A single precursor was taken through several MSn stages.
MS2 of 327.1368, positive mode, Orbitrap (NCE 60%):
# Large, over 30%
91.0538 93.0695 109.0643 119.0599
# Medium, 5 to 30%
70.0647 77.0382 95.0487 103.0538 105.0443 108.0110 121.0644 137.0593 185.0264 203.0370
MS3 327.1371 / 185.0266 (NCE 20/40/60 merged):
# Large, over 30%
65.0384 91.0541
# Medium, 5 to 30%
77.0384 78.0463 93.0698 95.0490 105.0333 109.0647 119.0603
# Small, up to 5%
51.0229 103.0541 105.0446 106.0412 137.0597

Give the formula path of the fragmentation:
C15H23N2O4S+, minus C7H14N2O gives C8H9O3S+
Adduct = [M+H]+
Formula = C15H22N2O4S
Smiles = COc1ccc(C)cc1S(=O)(=O)N(C)CC(=O)N1CCCC1
